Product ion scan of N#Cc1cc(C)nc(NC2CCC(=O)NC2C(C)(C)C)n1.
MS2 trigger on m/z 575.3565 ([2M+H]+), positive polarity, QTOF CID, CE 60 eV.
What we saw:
s [above 30% of base peak]:
288.183; 201.078; 173.083; 154.123; 135.067; 98.060
m [5-30%]:
215.093; 84.045
CCS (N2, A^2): 237.5
